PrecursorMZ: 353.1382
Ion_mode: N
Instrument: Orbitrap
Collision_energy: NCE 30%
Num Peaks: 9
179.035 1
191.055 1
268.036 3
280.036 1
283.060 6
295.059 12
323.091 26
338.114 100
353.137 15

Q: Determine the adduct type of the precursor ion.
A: [M-H]-
Q: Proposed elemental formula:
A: C21H22O5
Q: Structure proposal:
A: COc1cc2oc(-c3ccc(O)cc3O)cc2c(OC)c1CC=C(C)C
Q: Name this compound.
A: Gancaonin I
Q: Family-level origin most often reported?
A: Fabaceae
